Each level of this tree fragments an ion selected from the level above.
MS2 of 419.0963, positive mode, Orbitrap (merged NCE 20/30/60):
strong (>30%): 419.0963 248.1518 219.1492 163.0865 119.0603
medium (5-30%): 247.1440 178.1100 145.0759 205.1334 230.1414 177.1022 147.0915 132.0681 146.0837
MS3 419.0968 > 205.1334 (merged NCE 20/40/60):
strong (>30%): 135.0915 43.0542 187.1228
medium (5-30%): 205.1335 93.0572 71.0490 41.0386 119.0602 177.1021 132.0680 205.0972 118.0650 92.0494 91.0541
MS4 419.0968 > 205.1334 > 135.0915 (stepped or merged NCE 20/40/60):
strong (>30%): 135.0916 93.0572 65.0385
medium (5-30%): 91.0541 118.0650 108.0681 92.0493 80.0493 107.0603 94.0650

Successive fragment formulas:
C20H24BrN2O3+ -(C8H7BrO2)-> C12H17N2O+ -(C4H6O)-> C8H11N2+
ADDUCT: [M+H]+
FORMULA: C20H23BrN2O3
SMILES: CC(C)(Oc1ccc(Br)cc1)C(=O)Nc1ccccc1N1CCOCC1
